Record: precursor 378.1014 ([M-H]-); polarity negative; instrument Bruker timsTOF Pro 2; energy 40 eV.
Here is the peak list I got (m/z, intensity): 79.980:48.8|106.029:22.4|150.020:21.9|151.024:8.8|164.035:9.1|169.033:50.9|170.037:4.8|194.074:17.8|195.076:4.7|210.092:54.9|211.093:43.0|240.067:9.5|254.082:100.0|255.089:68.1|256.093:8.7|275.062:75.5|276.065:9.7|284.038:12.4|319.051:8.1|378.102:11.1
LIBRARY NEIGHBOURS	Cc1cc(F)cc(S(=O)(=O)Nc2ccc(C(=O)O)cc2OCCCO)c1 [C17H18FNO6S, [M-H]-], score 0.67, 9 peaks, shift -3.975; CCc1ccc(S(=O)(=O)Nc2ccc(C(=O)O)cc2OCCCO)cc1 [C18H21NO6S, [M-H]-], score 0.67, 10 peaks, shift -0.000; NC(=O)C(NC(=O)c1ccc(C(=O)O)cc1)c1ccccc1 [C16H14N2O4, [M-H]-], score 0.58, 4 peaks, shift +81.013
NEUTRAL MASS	379.1090
CANDIDATE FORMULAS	C18H21NO6S (-0.7 ppm), C10H21Cl2F2N7O2 (-4.0 ppm), C13H21N3O8S (+9.9 ppm); 125 CHNOPSFCl formulas within 10 ppm
FORMULA	C18H21NO6S
FRAGMENTS	319.051 C15H13NO5S-; 284.038 C15H10NO3S-; 169.033 C8H9O2S-; 164.035 C8H6NO3-; 150.020 C7H4NO3-; 106.029 C6H4NO-; 79.980 H2NO2S-
RDBE	9
SMILES	N(c1ccc(C(=O)O)cc1OCCCO)S(=O)(=O)c1ccc(C)cc1C
